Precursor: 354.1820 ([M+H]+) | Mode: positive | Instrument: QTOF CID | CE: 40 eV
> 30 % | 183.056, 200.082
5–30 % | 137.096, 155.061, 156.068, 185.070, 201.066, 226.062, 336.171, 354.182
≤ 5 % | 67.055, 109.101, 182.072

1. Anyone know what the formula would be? C20H23N3O3
2. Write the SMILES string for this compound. O=C(NC1CCCCCCC1C(=O)O)c1ccc(-c2ccccn2)nc1
